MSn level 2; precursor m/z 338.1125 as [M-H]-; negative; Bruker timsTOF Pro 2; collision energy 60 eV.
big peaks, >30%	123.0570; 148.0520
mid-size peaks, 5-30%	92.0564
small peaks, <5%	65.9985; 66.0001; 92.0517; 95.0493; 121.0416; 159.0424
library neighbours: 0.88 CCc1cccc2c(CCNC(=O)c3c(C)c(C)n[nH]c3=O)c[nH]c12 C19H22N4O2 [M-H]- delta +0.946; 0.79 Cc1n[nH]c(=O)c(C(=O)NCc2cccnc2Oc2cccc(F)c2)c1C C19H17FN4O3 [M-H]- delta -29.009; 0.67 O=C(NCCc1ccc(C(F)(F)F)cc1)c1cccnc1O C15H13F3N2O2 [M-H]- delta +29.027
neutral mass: 339.1195
candidate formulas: C16H16F3N3O2 (+0.9 ppm), C12H18N7O3P (-3.2 ppm), C10H19ClFN7O3 (-7.1 ppm), C12H12F3N9 (+8.8 ppm), C8H17F4N5O5 (+9.4 ppm); 65 CHNOPSFCl formulas within 10 ppm
formula: C16H16F3N3O2
smiles: n1[nH]c(=O)c(C(=O)NCCc2ccc(C(F)(F)F)cc2)c(C)c1C
